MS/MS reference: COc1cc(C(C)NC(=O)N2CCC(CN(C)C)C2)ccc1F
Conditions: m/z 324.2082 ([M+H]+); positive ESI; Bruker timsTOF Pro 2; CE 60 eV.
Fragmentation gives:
big peaks (over 30%) at m/z 138.048; 103.054 [C8H7+]; 109.045 [C7H6F+]; 153.072 [C9H10FO+]; 77.039 [C6H5+].
mid-size peaks (5 to 30%) at m/z 121.045 [C8H6F+]; 101.039 [C8H5+]; 84.081 [C5H10N+]; 118.041; 137.040 [C8H6FO+]; 122.052 [C8H7F+]; 91.054 [C7H7+]; 90.046; 123.060 [C8H8F+]; 105.070 [C8H9+]; 133.066.
